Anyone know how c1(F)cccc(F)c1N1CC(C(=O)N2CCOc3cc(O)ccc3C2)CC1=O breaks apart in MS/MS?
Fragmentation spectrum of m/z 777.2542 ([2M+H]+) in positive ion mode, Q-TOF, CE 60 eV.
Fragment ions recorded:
strong (>30%): 126.056 267.094
medium (5-30%): 149.061 166.088 196.055 220.097
weak (<5%): 138.055
Collision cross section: 260.9
